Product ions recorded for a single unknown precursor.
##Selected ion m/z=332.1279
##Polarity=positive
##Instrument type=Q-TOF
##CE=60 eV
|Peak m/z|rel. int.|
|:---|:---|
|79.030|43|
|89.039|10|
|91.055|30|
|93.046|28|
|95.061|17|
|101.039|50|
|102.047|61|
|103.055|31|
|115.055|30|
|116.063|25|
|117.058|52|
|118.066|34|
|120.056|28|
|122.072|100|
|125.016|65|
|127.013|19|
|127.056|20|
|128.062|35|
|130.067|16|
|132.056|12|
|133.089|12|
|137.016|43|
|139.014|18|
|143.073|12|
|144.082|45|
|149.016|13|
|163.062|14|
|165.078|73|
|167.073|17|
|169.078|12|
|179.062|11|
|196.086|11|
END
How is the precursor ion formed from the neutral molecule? [M+H]+
Molecular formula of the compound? C16H18ClN5O
Functional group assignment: amide, tertiary amine, aniline nitrogen, benzene ring, piperazine, aryl chloride
Write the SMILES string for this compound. CN1CCN(c2ccc(C(N)=O)nn2)CC1c1ccccc1Cl
